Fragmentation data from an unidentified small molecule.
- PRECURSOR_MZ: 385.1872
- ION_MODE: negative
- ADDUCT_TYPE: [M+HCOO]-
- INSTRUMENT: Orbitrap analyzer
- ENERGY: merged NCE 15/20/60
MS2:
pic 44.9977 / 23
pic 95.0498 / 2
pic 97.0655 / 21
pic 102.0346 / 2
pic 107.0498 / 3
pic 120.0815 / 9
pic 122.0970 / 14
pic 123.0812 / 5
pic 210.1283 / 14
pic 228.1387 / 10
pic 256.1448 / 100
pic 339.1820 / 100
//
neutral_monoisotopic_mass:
340.1899
What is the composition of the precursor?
C20H25N4O4-
What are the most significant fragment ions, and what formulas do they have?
339.1820 C19H23N4O2-, 256.1448 C15H18N3O-, 97.0655 C6H9O-
The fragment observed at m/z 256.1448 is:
C15H18N3O-
Neutral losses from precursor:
CH2O2 (formic acid from the adduct) to 339.1820
Top-ranked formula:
C19H24N4O2
Compute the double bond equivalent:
10
Functional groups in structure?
amide; alcohol; benzene ring
Propose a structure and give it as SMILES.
C1CC1NC(=O)C(c1ccccc1)n1cc(C2(O)CCCCC2)nn1
